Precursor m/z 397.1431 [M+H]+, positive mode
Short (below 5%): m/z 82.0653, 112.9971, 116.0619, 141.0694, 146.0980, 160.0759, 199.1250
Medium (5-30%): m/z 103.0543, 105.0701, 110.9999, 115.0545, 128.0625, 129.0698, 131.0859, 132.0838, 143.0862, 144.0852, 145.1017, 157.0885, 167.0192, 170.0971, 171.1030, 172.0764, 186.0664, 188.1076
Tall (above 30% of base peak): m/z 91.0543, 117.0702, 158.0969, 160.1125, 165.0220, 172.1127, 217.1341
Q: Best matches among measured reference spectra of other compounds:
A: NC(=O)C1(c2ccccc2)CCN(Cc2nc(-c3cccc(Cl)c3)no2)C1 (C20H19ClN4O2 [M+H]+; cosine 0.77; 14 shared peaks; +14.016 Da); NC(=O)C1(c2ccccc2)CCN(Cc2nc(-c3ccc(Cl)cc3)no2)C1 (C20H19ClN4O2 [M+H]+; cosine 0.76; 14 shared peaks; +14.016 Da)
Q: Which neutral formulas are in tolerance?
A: C21H21ClN4O2 (+1.3 ppm), C10H24Cl2F2N8O2 (-2.3 ppm), C15H22F6O5 (-3.3 ppm), C13H18FN10O2P (+5.7 ppm); 161 CHNOPSFCl formulas within 10 ppm
Q: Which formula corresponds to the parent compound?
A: C21H21ClN4O2
Q: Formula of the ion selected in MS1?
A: C21H22ClN4O2+
Q: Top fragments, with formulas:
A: 217.1341 C13H17N2O+, 172.1127 C12H14N+, 165.0220 C8H6ClN2+, 160.1125 C11H14N+, 158.0969 C11H12N+, 143.0862 C11H11+, 117.0702 C9H9+, 91.0543 C7H7+
Q: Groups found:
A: amide; tertiary amine; benzene ring; piperidine; aryl chloride
Q: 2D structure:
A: C1CC(C(N)=O)(c2ccccc2)CCN1Cc1nc(-c2cccc(Cl)c2)no1
Q: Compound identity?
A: 1-{[3-(3-chlorophenyl)-1,2,4-oxadiazol-5-yl]methyl}-4-phenylpiperidine-4-carboxamide
Q: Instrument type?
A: Bruker timsTOF Pro 2
Q: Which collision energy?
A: 60 eV
Q: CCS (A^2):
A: 199.4
